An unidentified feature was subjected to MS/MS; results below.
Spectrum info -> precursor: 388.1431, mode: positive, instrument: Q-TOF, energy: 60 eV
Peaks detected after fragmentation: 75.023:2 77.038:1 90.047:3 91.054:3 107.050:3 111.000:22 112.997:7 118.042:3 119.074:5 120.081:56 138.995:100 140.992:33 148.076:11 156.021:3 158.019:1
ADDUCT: [M+H]+
NEUTRAL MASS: 387.1350
PRECURSOR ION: C20H23ClN3O3+
FRAGMENTS: 138.995 C7H4ClO+, 120.081 C8H10N+, 111.000 C6H4Cl+
DIAGNOSTIC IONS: 91.054 = benzyl/tropylium
FORMULA: C20H22ClN3O3
RDBE: 11
GROUPS: amide, benzene ring, aryl chloride
SMILES: CNC(=O)c1ccc(CN(C)C(=O)CCNC(=O)c2ccccc2Cl)cc1
